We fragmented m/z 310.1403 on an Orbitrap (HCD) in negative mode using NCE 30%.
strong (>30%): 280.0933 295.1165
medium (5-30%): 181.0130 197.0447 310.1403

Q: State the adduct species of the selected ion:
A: [M-H]-
Q: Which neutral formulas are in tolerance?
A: C12H23F2N3O2S (-1.1 ppm), C14H21N3O5 (-1.7 ppm), C15H22FN3OS (+2.6 ppm), C13H27FNO2PS (-2.7 ppm), C13H24F2NO3P (+4.5 ppm); 12 CHNOPSFCl formulas within 5 ppm
Q: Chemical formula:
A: C14H21N3O5
Q: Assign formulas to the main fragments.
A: 295.1165 C13H17N3O5-, 280.0933 C12H14N3O5-, 197.0447 C9H9O5-
Q: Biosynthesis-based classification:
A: Shikimates and Phenylpropanoids; Phenolic acids (C6-C1); Simple phenolic acids
Q: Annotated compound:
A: Leonurine
Q: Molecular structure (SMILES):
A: COc1cc(C(=O)OCCCCN=C(N)N)cc(OC)c1O
Q: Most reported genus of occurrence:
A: Leonurus
